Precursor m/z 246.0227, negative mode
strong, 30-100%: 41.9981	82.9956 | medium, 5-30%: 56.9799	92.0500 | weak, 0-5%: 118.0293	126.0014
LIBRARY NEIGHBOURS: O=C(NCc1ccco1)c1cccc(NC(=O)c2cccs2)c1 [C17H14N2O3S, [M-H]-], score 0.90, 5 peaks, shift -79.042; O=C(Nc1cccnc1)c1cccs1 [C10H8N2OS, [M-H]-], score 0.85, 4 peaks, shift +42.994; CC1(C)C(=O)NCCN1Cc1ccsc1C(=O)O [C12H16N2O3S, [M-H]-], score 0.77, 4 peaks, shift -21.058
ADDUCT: [M-H]-
FORMULA: C12H9NO3S
SMILES: O=C(O)c1cccc(NC(=O)c2cccs2)c1
INSTRUMENT: Orbitrap ID-X
COLLISION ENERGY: NCE 60
